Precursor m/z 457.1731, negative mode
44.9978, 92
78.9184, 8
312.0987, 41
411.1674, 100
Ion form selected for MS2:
[M+HCOO]-
exact_mass_neutral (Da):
412.1747
Predicted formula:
C21H24N4O5
Q: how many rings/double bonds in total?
12
Identify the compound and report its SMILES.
CCC(C)NC(=O)Cn1cccc(-c2nc(-c3ccc(OC)c(OC)c3)no2)c1=O
What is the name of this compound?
N-(BUTAN-2-YL)-2-{3-[3-(3,4-DIMETHOXYPHENYL)-1,2,4-OXADIAZOL-5-YL]-2-OXO-1,2-DIHYDROPYRIDIN-1-YL}ACETAMIDE
Which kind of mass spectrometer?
Orbitrap ID-X
Energy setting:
NCE 15%
